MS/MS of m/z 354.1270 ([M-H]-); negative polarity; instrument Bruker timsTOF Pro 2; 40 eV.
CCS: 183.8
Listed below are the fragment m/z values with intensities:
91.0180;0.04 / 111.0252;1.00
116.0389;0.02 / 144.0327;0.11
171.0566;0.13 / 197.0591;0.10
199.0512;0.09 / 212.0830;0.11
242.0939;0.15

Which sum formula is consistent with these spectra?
C19H18FN3O3
What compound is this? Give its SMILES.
O=C(CCc1nc2ccccc2c(=O)[nH]1)NCCOc1ccccc1F
Putative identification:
N-[2-(2-fluorophenoxy)ethyl]-3-(4-oxo-3,4-dihydroquinazolin-2-yl)propanamide
